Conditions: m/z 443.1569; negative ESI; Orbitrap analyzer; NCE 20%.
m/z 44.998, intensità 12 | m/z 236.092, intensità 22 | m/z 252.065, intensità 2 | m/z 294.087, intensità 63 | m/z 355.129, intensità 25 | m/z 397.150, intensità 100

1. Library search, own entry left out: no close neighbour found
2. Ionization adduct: [M+HCOO]-
3. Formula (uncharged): C20H22N4O5
4. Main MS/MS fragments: 397.150 C20H21N4O5-; 294.087 C16H12N3O3-; 236.092 C12H14NO4-; 44.998 CHO2-
5. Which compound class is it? Phenylpropanoids and polyketides / Depsides and depsidones
6. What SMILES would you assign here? CN(C)C(=O)COC(=O)Cc1ccc(OC(=O)c2ccc(N=C(N)N)cc2)cc1
7. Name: Camostat Mesilate
